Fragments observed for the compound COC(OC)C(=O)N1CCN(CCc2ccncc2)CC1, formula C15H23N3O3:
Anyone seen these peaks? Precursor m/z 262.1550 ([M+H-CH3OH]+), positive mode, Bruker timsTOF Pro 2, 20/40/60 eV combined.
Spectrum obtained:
(92.0565 | 0.059)
(97.0768 | 0.423) (C5H9N2+)
(98.0487 | 0.035)
(141.1037 | 0.065) (C7H13N2O+)
(161.1072 | 0.045) (C10H13N2+)
(169.0975 | 1.000) (C8H13N2O2+)
(188.1188 | 0.084) (C11H14N3+)
(234.1592 | 0.036) (C13H20N3O+)
(261.1479 | 0.025) (C14H19N3O2+)
Ion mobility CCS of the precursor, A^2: 152.1
